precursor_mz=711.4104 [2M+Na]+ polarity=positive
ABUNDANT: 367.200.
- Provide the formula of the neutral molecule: C20H28N2O3
- What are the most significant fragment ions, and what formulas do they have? 367.200 C20H28N2NaO3+
- Instrument: Bruker timsTOF Pro 2
- Which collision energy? 20/40/60 eV combined
- CCS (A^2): 271.4
